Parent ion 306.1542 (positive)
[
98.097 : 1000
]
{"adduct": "[M+H]+", "neutral_mass": "305.1463", "candidate_formulas": "C12H18F3N5O (+1.9 ppm), C9H20ClN9O (-3.3 ppm), C14H19N5O3 (-6.1 ppm); 20 CHNOPSFCl formulas within 10 ppm", "formula": "C12H18F3N5O", "smiles": "CC1CCNC(C(=O)NCC(n2cncn2)C(F)(F)F)C1", "instrument": "Bruker timsTOF Pro 2", "collision_energy": "60 eV", "ccs": "165.4"}
